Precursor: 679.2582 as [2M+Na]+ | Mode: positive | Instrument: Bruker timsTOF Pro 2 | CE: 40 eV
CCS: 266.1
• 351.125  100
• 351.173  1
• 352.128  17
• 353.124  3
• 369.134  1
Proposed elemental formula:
C19H21ClN2O
